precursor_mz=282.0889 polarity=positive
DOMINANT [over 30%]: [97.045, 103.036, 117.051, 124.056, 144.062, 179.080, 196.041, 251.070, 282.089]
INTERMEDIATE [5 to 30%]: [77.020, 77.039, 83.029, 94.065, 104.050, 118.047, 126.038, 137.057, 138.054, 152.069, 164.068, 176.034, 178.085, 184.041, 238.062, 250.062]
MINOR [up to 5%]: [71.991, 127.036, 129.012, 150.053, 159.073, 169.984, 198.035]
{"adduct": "[M+H]+", "neutral_mass": "281.0810", "formula": "C10H14F3N3OS", "fragments": "117.051 C6H7F2+, 103.036 C5H5F2+, 97.045 C6H6F+", "smiles": "COCc1nnc(N2CCC(C(F)(F)F)CC2)s1", "name": "1-[5-(methoxymethyl)-1,3,4-thiadiazol-2-yl]-4-(trifluoromethyl)piperidine", "instrument": "Bruker timsTOF Pro 2", "collision_energy": "40 eV", "ccs": "156.6"}
